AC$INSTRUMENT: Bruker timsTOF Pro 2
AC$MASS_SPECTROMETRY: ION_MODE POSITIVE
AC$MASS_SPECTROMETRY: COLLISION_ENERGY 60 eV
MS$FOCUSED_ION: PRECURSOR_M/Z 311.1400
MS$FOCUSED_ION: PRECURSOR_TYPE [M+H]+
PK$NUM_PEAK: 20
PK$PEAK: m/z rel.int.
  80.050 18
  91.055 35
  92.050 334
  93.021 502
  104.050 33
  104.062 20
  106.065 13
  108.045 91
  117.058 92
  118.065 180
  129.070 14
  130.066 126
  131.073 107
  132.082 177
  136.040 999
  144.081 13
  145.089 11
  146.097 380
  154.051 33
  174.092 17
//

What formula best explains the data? C18H18N2O3. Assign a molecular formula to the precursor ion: C18H19N2O3+. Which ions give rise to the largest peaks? 146.097 C10H12N+, 136.040 C7H6NO2+, 132.082 C9H10N+, 131.073 C9H9N+, 130.066 C9H8N+, 118.065 C8H8N+, 93.021 C5H3NO+, 92.050 C6H6N+. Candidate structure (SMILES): COC(=O)c1ccc(C(=O)N2CC(C)Cc3ccccc32)nc1.
